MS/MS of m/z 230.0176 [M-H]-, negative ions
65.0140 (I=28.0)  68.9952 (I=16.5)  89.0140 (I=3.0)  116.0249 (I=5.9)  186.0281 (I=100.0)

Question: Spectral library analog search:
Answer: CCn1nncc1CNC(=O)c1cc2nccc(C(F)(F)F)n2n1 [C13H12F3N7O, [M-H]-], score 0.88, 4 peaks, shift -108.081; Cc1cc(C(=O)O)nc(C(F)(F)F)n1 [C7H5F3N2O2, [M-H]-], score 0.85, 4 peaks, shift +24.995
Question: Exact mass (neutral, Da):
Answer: 231.0256
Question: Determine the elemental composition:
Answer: C8H4F3N3O2
Question: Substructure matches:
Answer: carboxylic acid; pyrazole; pyrimidine; trifluoromethyl
Question: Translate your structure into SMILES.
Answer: O=C(O)c1cc2nccc(C(F)(F)F)n2n1
Question: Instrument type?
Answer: Orbitrap ID-X
Question: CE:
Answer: stepped or merged NCE 15/20/60
